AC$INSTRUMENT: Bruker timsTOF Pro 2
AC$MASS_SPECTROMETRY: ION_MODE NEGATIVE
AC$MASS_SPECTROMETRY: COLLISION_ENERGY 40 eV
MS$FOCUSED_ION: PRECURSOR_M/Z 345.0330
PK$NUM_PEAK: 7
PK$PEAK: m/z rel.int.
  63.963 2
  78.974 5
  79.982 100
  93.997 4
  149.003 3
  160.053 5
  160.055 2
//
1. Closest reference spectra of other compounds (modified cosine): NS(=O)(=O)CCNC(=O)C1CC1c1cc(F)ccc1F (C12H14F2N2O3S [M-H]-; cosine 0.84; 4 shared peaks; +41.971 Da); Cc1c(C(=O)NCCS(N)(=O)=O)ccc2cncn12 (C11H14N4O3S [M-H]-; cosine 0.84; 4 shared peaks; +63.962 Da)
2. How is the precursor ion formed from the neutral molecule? [M-H]-
3. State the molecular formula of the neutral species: C11H14N4O5S2
4. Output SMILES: CS(=O)(=O)c1nc(C(=O)NCCS(N)(=O)=O)c2ccccn12
